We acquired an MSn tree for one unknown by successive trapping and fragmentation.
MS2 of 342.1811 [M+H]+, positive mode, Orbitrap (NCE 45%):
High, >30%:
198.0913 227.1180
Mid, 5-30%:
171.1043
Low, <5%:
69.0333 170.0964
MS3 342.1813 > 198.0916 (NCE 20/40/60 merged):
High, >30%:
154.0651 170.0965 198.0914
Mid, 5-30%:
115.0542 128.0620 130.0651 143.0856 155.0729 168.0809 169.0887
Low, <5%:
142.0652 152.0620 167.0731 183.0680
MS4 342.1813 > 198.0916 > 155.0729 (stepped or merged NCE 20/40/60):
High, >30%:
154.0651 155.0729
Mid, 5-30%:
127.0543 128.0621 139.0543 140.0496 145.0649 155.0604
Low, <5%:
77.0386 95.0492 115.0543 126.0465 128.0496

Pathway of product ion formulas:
C19H24N3O3+ -(C6H12N2O2)-> C13H12NO+ -(C2H3O)-> C11H9N+
- Formula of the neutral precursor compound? C19H23N3O3
- In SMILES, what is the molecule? N(CC(=O)N1CCOCC1)C(=O)c1c(C)c(CC)nc2ccccc12
